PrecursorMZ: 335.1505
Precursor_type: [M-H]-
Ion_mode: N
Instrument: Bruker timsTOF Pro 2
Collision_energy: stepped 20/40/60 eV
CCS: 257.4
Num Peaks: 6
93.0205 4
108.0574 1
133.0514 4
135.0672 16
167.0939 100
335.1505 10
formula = C19H20N4O2
smiles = COC1CC(c2ncn[nH]2)N(C(=O)Cc2ccc3ccccc3c2)C1
name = 1-[(2S,4R)-4-methoxy-2-(1H-1,2,4-triazol-5-yl)pyrrolidin-1-yl]-2-(naphthalen-2-yl)ethan-1-one
